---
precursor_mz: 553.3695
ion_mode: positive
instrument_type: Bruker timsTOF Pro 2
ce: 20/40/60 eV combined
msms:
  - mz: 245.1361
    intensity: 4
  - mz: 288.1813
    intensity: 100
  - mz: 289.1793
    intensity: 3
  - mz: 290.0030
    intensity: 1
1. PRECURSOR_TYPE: [2M+Na]+
2. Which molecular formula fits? C13H23N5O
3. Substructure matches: amide, primary amine
4. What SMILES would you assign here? NCCn1cc(C(=O)NCCCC2CCCC2)nn1
